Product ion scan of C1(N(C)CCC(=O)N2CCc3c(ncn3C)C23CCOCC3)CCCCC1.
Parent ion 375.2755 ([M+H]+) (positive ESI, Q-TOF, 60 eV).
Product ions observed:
strong (>30%): 149.1078 86.0598 168.1385
medium (5-30%): 114.1280 84.0445 83.0854 161.1074 115.0867 134.0839 179.1188 108.0807 126.1280
CCS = 198.1
